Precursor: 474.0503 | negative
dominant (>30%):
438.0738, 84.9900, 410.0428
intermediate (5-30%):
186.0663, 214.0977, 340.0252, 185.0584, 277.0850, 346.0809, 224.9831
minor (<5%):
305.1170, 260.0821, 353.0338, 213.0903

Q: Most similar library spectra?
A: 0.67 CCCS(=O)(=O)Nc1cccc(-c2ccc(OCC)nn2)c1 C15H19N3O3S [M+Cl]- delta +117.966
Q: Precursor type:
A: [M+Cl]-
Q: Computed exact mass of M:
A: 439.0814
Q: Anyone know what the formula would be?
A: C19H16F3N3O4S
Q: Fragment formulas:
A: 438.0738 C19H15F3N3O4S-, 410.0428 C17H11F3N3O4S-, 214.0977 C12H12N3O-
Q: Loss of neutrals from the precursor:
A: ClH (hydrogen chloride) to 438.0738
Q: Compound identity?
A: N-[3-(6-ethoxypyridazin-3-yl)phenyl]-4-(trifluoromethoxy)benzene-1-sulfonamide
Q: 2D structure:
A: CCOc1ccc(-c2cccc(NS(=O)(=O)c3ccc(OC(F)(F)F)cc3)c2)nn1
Q: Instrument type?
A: Orbitrap ID-X
Q: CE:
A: merged NCE 15/20/60
